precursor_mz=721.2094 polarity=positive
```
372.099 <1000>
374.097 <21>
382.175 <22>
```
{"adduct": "[2M+Na]+", "formula": "C16H19N3O4S", "fragments": "372.099 C16H19N3NaO4S+", "instrument": "Bruker timsTOF Pro 2", "collision_energy": "20 eV", "ccs": "258.1"}
